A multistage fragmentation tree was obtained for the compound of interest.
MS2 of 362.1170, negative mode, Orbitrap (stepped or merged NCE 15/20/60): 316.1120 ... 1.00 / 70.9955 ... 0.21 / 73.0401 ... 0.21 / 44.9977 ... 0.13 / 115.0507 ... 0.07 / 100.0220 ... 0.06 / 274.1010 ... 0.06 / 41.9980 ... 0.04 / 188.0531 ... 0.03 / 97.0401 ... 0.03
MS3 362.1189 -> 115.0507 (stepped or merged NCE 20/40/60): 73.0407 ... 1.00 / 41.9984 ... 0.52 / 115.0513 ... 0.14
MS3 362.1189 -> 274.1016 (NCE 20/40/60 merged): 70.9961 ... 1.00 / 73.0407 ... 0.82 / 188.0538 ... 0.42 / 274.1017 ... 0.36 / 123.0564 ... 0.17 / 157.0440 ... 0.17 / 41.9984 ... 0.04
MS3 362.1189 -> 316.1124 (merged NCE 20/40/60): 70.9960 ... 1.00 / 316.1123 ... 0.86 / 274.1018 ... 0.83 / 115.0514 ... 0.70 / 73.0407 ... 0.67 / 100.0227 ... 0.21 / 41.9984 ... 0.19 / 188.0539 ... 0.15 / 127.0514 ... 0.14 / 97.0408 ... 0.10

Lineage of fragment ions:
C17H20N3O4S- -(C13H13NO2S)-> C4H7N2O2-
C17H20N3O4S- -(C3H4O3)-> C14H16N3OS-
C17H20N3O4S- -(CH2O2)-> C16H18N3O2S-
Ion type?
[M+HCOO]-
Predicted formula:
C16H19N3O2S
Proposed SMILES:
CC(=O)NCC(=O)NCc1sc(-c2ccccc2C)nc1C
